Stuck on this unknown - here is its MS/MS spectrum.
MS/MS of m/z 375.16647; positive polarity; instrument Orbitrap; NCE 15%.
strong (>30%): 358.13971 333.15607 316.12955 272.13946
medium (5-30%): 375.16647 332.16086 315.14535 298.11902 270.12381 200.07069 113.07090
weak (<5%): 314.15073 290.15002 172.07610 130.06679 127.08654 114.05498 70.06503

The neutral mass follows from [M+H]+ as 375.16647 - 1.0073 = 374.1592 Da.
Mass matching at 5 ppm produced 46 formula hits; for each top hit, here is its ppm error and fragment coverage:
C10H24ClFN8O4 -0.3 ppm, 100%
C18H22N4O5 +0.5 ppm, 99%
C11H22N10O3S -1.4 ppm, 99%
Result: C18H22N4O5 (+0.5 ppm, RDBE 10). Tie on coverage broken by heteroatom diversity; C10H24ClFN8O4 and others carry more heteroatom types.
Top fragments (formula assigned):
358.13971 C18H20N3O5+, loss of ammonia (H3N)
333.15607 C16H21N4O4+, loss of C2H2O
316.12955 C16H18N3O4+, loss of C2H5NO
315.14535 C16H19N4O3+, loss of C2H4O2
272.13946 C15H18N3O2+, loss of C3H5NO3
200.07069 C12H10NO2+, loss of C6H13N3O3
113.07090 C5H9N2O+, loss of C13H14N2O4
Annotation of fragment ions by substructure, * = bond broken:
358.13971 *C(=O)NCCCC(NC(=O)Cn1cc(C(C)=O)c2ccccc21)C(=O)O
333.15607 *c1cn(CC(=O)NC(CCCNC(N)=O)C(=O)O)c2ccccc12
200.07069 *C(=O)Cn1cc(C(C)=O)c2ccccc21
113.07090 *C(*)CCCNC(N)=O
What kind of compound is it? Organic acids and derivatives > Carboxylic acids and derivatives > Amino acids, peptides, and analogues
Identified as CC(=O)c1cn(CC(=O)NC(CCCNC(N)=O)C(=O)O)c2ccccc12 (molecular formula C18H22N4O5).
